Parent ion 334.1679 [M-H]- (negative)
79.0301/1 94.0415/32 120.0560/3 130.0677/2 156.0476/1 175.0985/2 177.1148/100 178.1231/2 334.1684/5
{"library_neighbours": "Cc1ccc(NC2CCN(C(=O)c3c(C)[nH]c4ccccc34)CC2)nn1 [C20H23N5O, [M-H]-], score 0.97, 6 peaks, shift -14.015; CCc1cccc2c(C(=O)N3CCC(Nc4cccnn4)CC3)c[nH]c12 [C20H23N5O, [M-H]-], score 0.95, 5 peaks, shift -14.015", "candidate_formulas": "C19H21N5O (+1.7 ppm), C14H21F4N5 (+5.6 ppm), C18H25NO5 (+5.7 ppm); 28 CHNOPSFCl formulas within 10 ppm", "formula": "C19H21N5O", "rdbe": "12", "smiles": "Cc1[nH]c2ccccc2c1C(=O)N1CCC(Nc2cccnn2)CC1", "instrument": "Bruker timsTOF Pro 2", "collision_energy": "40 eV", "ccs": "185.5"}
